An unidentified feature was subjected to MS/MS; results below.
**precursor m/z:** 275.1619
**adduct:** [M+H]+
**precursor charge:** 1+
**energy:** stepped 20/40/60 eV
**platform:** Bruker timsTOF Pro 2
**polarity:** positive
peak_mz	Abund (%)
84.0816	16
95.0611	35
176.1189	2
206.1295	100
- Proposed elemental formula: C13H18N6O
- Translate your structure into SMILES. Cn1cc(CC(=O)N2CCCC2Cn2ccnn2)cn1
- Common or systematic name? 2-(1-methyl-1H-pyrazol-4-yl)-1-[(2S)-2-[(1H-1,2,3-triazol-1-yl)methyl]pyrrolidin-1-yl]ethan-1-one
